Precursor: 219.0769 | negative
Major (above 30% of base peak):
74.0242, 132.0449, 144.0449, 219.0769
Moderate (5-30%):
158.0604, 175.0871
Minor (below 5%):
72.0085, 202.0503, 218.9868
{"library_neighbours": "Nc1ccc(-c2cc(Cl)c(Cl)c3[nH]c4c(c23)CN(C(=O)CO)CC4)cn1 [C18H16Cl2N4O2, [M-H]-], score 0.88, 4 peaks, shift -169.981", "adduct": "[M-H]-", "candidate_formulas": "C6H13ClN6O (+1.1 ppm), C9H14F2N2S (-1.8 ppm), C11H12N2O3 (-2.8 ppm), C6H12F4N2O2 (+3.1 ppm)", "formula": "C11H12N2O3", "diagnostic_ions": "74.0242 = glycinate", "rdbe": "7", "np_class": "Amino acids and Peptides; Small peptides", "smiles": "NC(Cc1c[nH]c2ccc(O)cc12)C(=O)O", "name": "5-hydroxy-L-tryptophan", "reported_from": "Homo sapiens", "instrument": "Orbitrap ID-X", "collision_energy": "20% (normalized)"}
